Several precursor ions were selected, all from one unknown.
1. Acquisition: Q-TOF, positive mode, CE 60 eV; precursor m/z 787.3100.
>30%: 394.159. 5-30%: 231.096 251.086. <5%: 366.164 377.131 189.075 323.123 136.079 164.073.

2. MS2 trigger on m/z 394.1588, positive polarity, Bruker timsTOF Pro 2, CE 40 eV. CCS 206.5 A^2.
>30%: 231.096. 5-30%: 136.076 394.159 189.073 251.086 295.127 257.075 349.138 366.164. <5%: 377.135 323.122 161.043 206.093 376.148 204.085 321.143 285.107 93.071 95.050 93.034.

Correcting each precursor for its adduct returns 393.1514 from 787.3100 as [2M+H]+; 393.1515 from 394.1588 as [M+H]+.
{"formula": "C22H23N3O2S", "fragments": "from the [2M+H]+ precursor, 394.159 C22H24N3O2S+, 366.164 C21H24N3OS+, 231.096 C13H15N2S+", "smiles": "Cc1sc(NC(=O)C23CC4CC(C(=O)N2)C3C4)nc1-c1ccc2c(c1)CCC2"}
